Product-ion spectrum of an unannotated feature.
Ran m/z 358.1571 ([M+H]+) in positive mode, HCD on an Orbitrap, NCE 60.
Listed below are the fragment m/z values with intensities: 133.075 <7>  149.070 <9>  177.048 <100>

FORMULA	C19H23N3O2S
SMILES	COCCn1c(C)cc(C(=O)CSc2nc(C)cc(C)c2C#N)c1C
